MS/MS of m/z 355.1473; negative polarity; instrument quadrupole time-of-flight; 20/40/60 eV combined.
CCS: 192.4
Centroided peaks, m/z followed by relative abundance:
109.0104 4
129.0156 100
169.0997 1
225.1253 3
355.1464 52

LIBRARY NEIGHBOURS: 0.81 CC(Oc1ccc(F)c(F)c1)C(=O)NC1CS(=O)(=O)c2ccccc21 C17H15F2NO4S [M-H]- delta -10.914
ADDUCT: [M-H]-
CANDIDATE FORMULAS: C17H22F2N2O4 (-0.5 ppm), C23H20N2O2 (+5.9 ppm), C14H26F2N2O4S (-10.0 ppm); 69 CHNOPSFCl formulas within 10 ppm
FORMULA: C17H22F2N2O4
RDBE: 7
SMILES: CC(Oc1cccc(F)c1F)C(=O)N1CCN(CCCC(=O)O)CC1
